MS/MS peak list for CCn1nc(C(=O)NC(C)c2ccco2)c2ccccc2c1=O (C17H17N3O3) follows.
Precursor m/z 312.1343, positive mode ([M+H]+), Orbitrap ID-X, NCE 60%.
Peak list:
Tall (over 30%): 95.0487 [C6H7O+], 145.0395 [C8H5N2O+], 191.0447, 130.0285 [C8H4NO+], 67.0539 [C5H7+]
